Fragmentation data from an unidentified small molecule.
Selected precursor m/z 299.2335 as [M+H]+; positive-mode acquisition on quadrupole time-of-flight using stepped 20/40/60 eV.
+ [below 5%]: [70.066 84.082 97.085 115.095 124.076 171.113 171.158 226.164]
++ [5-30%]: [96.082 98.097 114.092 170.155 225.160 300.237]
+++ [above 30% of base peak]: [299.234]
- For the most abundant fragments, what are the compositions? 225.160 C12H21N2O2+; 114.092 C6H12NO+; 96.082 C6H10N+
- Which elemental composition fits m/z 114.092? C6H12NO+
- what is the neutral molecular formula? C16H30N2O3
- How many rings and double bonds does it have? 3
- What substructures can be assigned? amide, tertiary amine, piperidine
- Structural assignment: CC(C)COC1CCN(CC(=O)NC2CCOCC2)CC1
